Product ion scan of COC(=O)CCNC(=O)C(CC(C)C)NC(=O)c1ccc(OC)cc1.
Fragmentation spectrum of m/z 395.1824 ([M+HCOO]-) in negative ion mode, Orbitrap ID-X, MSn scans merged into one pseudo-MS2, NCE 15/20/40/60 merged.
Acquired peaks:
41.9982,375; 44.9977,169; 92.0264,38; 93.0342,39; 118.0294,70; 120.0212,38; 150.0553,39; 162.0553,66; 188.0343,71; 231.0888,42; 263.1385,999; 349.1748,125
